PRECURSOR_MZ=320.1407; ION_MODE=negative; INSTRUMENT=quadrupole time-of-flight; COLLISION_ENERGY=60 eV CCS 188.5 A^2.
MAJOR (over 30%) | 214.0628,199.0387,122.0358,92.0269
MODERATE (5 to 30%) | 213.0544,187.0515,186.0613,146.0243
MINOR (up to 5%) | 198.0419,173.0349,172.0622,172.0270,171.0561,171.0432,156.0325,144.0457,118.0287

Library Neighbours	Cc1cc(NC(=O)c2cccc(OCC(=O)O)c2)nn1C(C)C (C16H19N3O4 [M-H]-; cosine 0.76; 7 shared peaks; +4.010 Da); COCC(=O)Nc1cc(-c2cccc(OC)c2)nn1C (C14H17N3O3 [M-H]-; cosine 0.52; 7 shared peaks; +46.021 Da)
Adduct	[M-H]-
Neutral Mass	321.1477
Formula	C19H19N3O2
Groups	amide; benzene ring; pyrazole
Smiles	Cc1cccc(COc2cccc(C(=O)Nc3cc(C)n[nH]3)c2)c1
